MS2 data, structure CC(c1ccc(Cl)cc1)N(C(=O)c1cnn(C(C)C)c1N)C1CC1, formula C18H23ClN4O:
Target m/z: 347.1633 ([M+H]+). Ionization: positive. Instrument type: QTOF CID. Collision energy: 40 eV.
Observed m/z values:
103.055 214
110.036 999
134.072 91
136.051 30
139.032 829
150.067 26
152.082 60
167.094 105
Ion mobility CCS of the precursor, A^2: 188.3
